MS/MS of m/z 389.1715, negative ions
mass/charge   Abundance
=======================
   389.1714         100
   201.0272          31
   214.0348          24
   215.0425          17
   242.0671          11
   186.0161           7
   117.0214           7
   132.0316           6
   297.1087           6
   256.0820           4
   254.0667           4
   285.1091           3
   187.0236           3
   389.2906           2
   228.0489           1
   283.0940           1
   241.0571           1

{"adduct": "[M-H]-", "candidate_formulas": "C19H21F3N6 (+2.0 ppm), C14H32Cl2N4O4 (-3.3 ppm), C13H26F4N6OS (-9.5 ppm), C12H29Cl2FN8O (-9.6 ppm); 106 CHNOPSFCl formulas within 10 ppm", "formula": "C19H21F3N6", "fragments": "297.1087 C12H12F3N6-, 242.0671 C9H7F3N5-, 214.0348 C7H3F3N5-, 132.0316 C5H2N5-, 117.0214 C5HN4-", "smiles": "FC(F)(F)c1nc(NCC2CCN(CCc3ccccc3)C2)c2nc[nH]c2n1", "instrument": "Bruker timsTOF Pro 2", "collision_energy": "stepped 20/40/60 eV", "ccs": "192.7"}
